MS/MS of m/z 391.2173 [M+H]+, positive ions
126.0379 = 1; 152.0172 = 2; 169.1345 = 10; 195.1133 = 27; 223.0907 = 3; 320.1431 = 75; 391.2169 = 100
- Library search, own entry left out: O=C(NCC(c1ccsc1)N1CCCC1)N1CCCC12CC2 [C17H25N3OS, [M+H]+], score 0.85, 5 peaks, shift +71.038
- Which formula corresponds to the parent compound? C20H30N4O2S
- Can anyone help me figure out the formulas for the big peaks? 320.1431 C16H22N3O2S+, 223.0907 C11H15N2OS+, 195.1133 C10H15N2O2+, 169.1345 C9H17N2O+
- Structure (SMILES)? C1CCCN(C(=O)NCC(c2cccs2)N2CCCC2)C1C1CNC(=O)C1
- MS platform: Bruker timsTOF Pro 2
- Which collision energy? 20 eV
- Collision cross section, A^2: 188.1
